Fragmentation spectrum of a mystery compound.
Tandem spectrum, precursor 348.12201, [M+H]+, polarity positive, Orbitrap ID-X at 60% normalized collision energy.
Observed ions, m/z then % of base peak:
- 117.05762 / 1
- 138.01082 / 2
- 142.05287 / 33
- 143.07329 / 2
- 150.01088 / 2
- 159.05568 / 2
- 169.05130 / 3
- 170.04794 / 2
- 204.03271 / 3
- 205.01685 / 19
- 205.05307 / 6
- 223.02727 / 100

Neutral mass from [M+H]+: 348.12201 - 1.0073 = 347.1147 Da.
At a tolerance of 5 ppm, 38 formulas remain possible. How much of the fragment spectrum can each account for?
C15H18N5O3P 0.0 ppm, 100%
C16H18ClN5O2 -0.5 ppm, 100%
C14H14FN7O3 +1.5 ppm, 100%
C11H15F2N7O4 -1.8 ppm, 99%
C12H19FN5O4P -3.3 ppm, 99%
Candidates C16H18ClN5O2 and C15H18N5O3P explain the spectrum equally; C16H18ClN5O2 is correct (-0.5 ppm, RDBE 10).
Fragment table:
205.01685 C10H6ClN2O+, loss of C6H13N3O
204.03271 C10H7ClN3+, loss of C6H12N2O2
142.05287 C9H6N2+, loss of C7H13ClN3O2
Substructure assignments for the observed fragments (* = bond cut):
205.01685 *C(=O)c1ccn(-c2ccc(Cl)cc2)n1
142.05287 *c1ccc(-n2ccc(*)n2)cc1
Confirmed: NC(=O)N1CCCN(C(=O)c2ccn(-c3ccc(Cl)cc3)n2)CC1 (C16H18ClN5O2).
